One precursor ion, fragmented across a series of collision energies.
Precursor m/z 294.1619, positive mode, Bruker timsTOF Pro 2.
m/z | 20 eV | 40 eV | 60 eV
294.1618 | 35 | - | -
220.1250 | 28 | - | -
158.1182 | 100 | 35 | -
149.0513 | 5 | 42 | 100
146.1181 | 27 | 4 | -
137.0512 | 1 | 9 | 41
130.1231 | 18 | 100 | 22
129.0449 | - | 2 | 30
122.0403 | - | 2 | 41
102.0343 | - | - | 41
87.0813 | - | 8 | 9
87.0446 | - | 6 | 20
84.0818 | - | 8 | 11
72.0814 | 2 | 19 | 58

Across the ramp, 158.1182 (C8H16NO2+) is the base peak at the low end and 149.0513 (C8H6FN2+) at the high end.
{"adduct": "[M+H]+", "fragments": "220.1250 C12H15FN3+; 158.1182 C8H16NO2+; 149.0513 C8H6FN2+; 146.1181 C7H16NO2+; 137.0512 C7H6FN2+; 130.1231 C7H16NO+; 129.0449 C8H5N2+; 102.0343 C7H4N+", "formula": "C15H20FN3O2", "smiles": "c12cccc(F)c1nc(CN(C)C(C)(C)C(=O)OCC)[nH]2"}
